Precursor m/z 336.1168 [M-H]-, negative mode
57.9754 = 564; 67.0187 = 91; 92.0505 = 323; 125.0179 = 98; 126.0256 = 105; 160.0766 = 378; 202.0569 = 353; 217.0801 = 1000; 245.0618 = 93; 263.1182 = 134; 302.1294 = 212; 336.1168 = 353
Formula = C19H19N3OS
Fragments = 217.0801 C12H13N2S-; 202.0569 C11H10N2S-; 160.0766 C10H10NO-; 92.0505 C6H6N-; 57.9754 CNS-
Smiles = c1ccccc1NC(=O)C1=C(C)N(C)C(=S)NC1c1ccccc1
Name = 1,6-dimethyl-N,4-diphenyl-2-thioxo-1,2,3,4-tetrahydropyrimidine-5-carboxamide
Instrument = Orbitrap ID-X, MSn scans merged into one pseudo-MS2
Collision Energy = merged NCE 20/30/40/60
